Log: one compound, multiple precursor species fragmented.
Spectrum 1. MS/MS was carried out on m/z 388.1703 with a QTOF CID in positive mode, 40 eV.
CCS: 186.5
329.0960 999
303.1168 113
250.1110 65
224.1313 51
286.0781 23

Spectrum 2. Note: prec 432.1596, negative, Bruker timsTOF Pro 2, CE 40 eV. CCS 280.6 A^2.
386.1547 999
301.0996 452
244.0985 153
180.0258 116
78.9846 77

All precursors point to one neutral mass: 387.1630 from 388.1703 as [M+H]+; 387.1614 from 432.1596 as [M+HCOO]-.
{"formula": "C20H25N3O3S", "fragments": "from the [M+HCOO]- precursor, 386.1547 C20H24N3O3S-, 78.9846 CH3O2S-", "name": "6-(7-methanesulfonyl-2,3,4,5-tetrahydro-1H-3-benzazepin-3-yl)-N-propylpyridine-3-carboxamide", "smiles": "CCCNC(=O)c1ccc(N2CCc3ccc(S(C)(=O)=O)cc3CC2)nc1"}
